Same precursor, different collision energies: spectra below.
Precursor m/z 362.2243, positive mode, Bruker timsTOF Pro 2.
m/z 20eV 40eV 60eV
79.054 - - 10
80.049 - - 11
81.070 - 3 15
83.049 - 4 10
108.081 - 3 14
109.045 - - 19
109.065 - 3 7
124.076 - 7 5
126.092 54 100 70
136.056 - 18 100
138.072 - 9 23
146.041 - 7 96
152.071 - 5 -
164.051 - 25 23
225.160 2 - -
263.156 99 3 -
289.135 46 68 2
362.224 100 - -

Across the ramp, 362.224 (C20H29FN3O2+) is the base peak at the low end and 136.056 (C8H7FN+) at the high end.
1. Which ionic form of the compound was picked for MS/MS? [M+H]+
2. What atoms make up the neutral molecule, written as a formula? C20H28FN3O2
3. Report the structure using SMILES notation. CC(C)CNC(=O)N1CCCC(CC(=O)N2CCc3cc(F)ccc32)C1
4. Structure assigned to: 3-[2-(5-fluoro-2,3-dihydro-1H-indol-1-yl)-2-oxoethyl]-N-(2-methylpropyl)piperidine-1-carboxamide
